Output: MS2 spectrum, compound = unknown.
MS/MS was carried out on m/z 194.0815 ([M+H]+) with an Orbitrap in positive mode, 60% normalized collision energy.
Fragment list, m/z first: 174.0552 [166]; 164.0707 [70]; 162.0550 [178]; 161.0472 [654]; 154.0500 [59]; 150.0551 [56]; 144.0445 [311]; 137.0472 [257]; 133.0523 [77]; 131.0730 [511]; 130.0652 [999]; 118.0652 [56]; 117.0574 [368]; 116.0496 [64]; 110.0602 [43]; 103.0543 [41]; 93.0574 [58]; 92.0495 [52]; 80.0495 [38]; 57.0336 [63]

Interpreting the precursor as [M+H]+ gives M = 194.0815 - 1.0073, i.e. 193.0742 Da.
Formula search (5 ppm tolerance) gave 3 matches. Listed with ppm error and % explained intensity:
C10H11NO3 +1.7 ppm, 88%
C8H13F2NS +2.8 ppm, 4%
C7H12FNO4 -4.2 ppm, 2%
C10H11NO3 explains m/z 130.0652 as C9H8N+, a fragment for which C8H13F2NS has no subformula.
Selected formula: C10H11NO3 (error +1.7 ppm, RDBE 6).
Annotated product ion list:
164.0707 C9H10NO2+, loss of formaldehyde (CH2O)
162.0550 C9H8NO2+, loss of CH4O
161.0472 C9H7NO2+, loss of CH5O
144.0445 C9H6NO+, loss of CH6O2
137.0472 C7H7NO2+, loss of C3H5O
133.0523 C8H7NO+, loss of C2H5O2
131.0730 C9H9N+, loss of CH3O3
130.0652 C9H8N+, loss of CH4O3
117.0574 C8H7N+, loss of C2H5O3
Assign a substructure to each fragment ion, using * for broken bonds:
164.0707 *CCC(*)c1cc(C(=O)O)ccn1
162.0550 *CCC(*)c1cc(C(=O)O)ccn1
161.0472 *CCC(*)c1cc(C(=O)O)ccn1
137.0472 *C(*)c1cc(C(=O)O)ccn1
Final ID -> O=C(O)c1ccnc(C2CCCO2)c1 | C10H11NO3
